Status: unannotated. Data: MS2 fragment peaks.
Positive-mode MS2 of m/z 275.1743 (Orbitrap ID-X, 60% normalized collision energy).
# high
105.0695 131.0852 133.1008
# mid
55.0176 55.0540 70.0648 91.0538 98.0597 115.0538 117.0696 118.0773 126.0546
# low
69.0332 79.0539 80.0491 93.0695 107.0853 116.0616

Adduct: [M+H]+
Formula: C16H22N2O2
Groups: amide, lactam, benzene ring
Smiles: C1CC(C(=O)NCCc2c(C)cccc2C)CC(=O)N1
